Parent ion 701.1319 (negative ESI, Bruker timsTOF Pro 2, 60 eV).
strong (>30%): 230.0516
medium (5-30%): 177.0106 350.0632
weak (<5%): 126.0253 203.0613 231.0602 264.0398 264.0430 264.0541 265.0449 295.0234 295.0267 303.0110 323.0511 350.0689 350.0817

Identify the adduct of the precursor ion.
[2M-H]-
MolecularFormula:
C15H17N3O3S2
Groups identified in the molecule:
amide, sulfonamide, benzene ring, thiazole
Elucidated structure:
C(=O)(Nc1nc(C)c(C)s1)c1cccc(S(=O)(=O)NC2CC2)c1
